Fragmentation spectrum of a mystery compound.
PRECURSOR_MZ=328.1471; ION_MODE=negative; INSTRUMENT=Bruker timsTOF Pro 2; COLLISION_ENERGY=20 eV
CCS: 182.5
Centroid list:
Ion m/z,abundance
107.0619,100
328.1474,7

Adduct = [M-H]-
Neutral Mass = 329.1540
Precursor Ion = C18H19FN3O2-
Fragments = 107.0619 C6H7N2-
Formula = C18H20FN3O2
Rdbe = 10
Groups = urea, benzene ring, pyridine, aryl fluoride
Smiles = Cc1cc(NC(=O)NCC2CCOC2c2ccc(F)cc2)ccn1
